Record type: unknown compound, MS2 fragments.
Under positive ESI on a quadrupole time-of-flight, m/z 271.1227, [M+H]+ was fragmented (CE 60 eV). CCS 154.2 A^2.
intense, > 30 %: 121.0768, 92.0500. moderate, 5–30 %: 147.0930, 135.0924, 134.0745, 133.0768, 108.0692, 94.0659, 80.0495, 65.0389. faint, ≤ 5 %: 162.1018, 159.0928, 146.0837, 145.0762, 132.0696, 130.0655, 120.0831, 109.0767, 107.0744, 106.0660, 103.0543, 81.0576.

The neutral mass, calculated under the [M+H]+ assumption, is 271.1227 - 1.0073 = 270.1154 Da.
Within 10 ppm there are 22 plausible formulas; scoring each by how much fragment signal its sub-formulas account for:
C11H18N4O2S +1.4 ppm, 100%
C12H19N2O3P +7.8 ppm, 100%
C11H15FN4O3 +9.6 ppm, 100%
No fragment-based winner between C11H18N4O2S and C12H19N2O3P; C11H18N4O2S is assigned (+1.4 ppm, RDBE 5).
Identify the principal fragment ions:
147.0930 C9H11N2+, loss of C2H8N2O2S
135.0924 C8H11N2+, loss of C3H8N2O2S
133.0768 C8H9N2+, loss of C3H10N2O2S
121.0768 C7H9N2+, loss of C4H10N2O2S
94.0659 C6H8N+, loss of C5H11N3O2S
92.0500 C6H6N+, loss of C5H13N3O2S
65.0389 C5H5+, loss of C6H14N4O2S
Structural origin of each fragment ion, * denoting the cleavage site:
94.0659 *c1cccc(C)n1
92.0500 *c1cccc(C)n1
Verdict: Cc1cccc(N2CCC(NS(N)(=O)=O)CC2)n1 (formula C11H18N4O2S).
